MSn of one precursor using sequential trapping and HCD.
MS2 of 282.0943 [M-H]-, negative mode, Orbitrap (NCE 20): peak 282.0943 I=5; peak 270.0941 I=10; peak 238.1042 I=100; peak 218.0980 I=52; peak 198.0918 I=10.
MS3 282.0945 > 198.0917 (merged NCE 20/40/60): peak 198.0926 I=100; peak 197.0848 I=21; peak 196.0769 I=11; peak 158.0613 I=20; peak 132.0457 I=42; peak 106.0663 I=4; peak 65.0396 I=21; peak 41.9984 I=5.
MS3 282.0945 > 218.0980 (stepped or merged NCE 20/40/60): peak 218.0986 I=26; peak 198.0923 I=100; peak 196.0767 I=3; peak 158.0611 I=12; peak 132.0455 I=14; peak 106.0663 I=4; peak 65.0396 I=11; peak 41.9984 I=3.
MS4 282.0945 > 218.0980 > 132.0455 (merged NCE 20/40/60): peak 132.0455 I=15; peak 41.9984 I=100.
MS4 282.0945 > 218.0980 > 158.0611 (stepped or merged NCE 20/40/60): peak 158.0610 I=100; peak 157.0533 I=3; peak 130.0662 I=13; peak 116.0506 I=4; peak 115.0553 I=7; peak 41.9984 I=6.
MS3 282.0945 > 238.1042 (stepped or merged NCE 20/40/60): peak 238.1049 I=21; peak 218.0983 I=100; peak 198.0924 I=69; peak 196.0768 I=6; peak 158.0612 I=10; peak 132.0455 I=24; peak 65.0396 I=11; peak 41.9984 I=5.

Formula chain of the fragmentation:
C14H14F2NO3- -(CH2F2O2)-> C13H12NO-
C14H14F2NO3- -(CHFO2)-> C13H13FNO- -(C5H7F)-> C8H6NO-
C14H14F2NO3- -(CHFO2)-> C13H13FNO- -(C3H5F)-> C10H8NO-
C14H14F2NO3- -(CO2)-> C13H14F2NO-
Question: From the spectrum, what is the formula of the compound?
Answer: C14H15F2NO3
Question: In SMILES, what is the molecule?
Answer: CC(F)(F)C1(C(=O)Nc2cccc(CC(=O)O)c2)CC1
